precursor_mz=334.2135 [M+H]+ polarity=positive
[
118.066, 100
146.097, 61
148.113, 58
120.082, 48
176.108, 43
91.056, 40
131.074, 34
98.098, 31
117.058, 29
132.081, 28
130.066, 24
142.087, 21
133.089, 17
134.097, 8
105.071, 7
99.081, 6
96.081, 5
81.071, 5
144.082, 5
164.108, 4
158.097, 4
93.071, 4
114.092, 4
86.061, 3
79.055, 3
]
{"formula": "C18H27N3O3", "smiles": "CC1(CO)CCCN1C(=O)NCc1ccccc1N1CCOCC1", "instrument": "Bruker timsTOF Pro 2", "collision_energy": "60 eV", "ccs": "178.4"}
